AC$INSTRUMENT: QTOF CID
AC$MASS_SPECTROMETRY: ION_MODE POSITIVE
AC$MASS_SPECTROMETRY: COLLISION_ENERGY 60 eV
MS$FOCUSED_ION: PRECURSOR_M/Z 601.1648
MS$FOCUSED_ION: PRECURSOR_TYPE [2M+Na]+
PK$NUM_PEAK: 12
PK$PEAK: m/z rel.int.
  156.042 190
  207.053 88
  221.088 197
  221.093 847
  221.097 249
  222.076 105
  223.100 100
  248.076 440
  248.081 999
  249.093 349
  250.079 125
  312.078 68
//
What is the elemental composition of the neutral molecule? C14H15N3O2S
Output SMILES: Cc1cnc(C(=O)Nc2ccccc2CS(C)=O)cn1
